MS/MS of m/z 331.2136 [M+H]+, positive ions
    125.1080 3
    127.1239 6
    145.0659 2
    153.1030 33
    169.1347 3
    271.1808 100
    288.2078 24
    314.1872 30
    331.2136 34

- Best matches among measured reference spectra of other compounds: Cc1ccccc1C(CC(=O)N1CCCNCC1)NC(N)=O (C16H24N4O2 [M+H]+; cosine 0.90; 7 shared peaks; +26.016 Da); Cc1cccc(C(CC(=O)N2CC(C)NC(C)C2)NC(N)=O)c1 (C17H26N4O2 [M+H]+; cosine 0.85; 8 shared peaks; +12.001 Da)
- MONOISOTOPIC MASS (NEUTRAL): 330.2056
- Formula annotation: C18H26N4O2
- Formula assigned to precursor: C18H27N4O2+
- how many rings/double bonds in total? 8
- Annotation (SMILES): Cc1ccccc1C(CC(=O)N1C2CCNCC1CC2)NC(N)=O
- Instrument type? Bruker timsTOF Pro 2
- Which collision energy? 20 eV
- CCS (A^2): 180.4
